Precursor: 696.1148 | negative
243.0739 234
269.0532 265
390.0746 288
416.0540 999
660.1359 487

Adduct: [M+Cl]-
Neutral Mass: 661.1452
Formula: C32H23ClF3N7O4
Fragments: 660.1359 C32H22ClF3N7O4-
Neutral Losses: ClH (hydrogen chloride) to 660.1359
Groups: amide, urea, benzene ring, pyridine, trifluoromethyl, aryl chloride
Smiles: O=C(Nc1cccc(-c2nc(-c3ccc(NC(=O)c4cccnc4)cc3Cl)no2)c1)Nc1ccc(NC(=O)C2CC2)c(C(F)(F)F)c1
Name: EGFR-IN-8
Instrument: Orbitrap ID-X
Collision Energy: NCE 15%
